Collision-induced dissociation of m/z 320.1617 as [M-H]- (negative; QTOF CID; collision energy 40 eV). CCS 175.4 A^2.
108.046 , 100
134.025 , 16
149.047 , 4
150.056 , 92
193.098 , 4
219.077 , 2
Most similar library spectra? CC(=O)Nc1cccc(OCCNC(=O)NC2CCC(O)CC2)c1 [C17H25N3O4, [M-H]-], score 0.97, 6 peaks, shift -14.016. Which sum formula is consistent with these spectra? C16H23N3O4. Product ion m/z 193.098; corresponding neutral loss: C6H9NO2. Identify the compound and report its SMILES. CC(=O)Nc1cccc(OCCNC(=O)NC2CCOCC2)c1.
